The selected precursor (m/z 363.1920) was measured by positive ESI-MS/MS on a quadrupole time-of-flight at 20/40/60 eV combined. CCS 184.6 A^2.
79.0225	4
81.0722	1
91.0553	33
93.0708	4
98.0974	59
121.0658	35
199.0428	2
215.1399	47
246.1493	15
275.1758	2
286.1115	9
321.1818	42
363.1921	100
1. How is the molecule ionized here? [M+H]+
2. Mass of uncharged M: 362.1842
3. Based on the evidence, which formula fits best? C19H26N2O5
4. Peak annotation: 321.1818 C17H25N2O4+; 215.1399 C10H19N2O3+; 121.0658 C8H9O+; 98.0974 C6H12N+; 91.0553 C7H7+
5. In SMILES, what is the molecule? C1CC(N(CC(=O)O)C(C)=O)CCCN1C(=O)Cc1ccccc1OC
6. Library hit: 2-(N-{1-[2-(2-methoxyphenyl)acetyl]azepan-4-yl}acetamido)acetic acid
